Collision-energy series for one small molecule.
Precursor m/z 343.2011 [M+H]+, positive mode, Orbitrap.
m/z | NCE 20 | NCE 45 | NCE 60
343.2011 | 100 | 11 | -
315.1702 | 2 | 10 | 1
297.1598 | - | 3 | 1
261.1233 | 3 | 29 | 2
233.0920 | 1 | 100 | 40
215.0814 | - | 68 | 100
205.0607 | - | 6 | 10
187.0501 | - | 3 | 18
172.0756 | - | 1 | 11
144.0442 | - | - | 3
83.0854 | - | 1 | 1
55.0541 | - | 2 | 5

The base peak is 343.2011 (C20H27N2O3+) when the collision energy is low and 215.0814 (C12H11N2O2+) when it is high.
Question: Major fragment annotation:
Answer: 315.1702 C18H23N2O3+; 261.1233 C14H17N2O3+; 233.0920 C12H13N2O3+; 215.0814 C12H11N2O2+; 172.0756 C11H10NO+
Question: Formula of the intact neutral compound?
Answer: C20H26N2O3
Question: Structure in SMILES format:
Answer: CCOC(=O)c1cnc2ccc(OCC)cc2c1NC1CCCCC1
